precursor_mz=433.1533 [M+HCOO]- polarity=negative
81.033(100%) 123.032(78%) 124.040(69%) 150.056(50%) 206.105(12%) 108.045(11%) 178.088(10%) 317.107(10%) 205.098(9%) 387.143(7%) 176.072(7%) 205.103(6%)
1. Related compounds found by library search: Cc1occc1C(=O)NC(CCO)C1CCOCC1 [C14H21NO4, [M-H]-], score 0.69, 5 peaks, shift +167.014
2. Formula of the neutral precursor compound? C21H25ClN2O3
3. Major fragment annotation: 178.088 C10H12NO2-; 150.056 C8H8NO2-; 124.040 C6H6NO2-; 108.045 C6H6NO-; 81.033 C5H5O-
4. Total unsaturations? 10
5. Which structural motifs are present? amide, benzene ring, piperidine, furan, aryl chloride
6. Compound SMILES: C1CN(C(=O)C(C)(C)c2ccc(Cl)cc2)CCC1NC(=O)c1ccoc1C
7. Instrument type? Bruker timsTOF Pro 2
8. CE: 60 eV
9. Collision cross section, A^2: 206.5
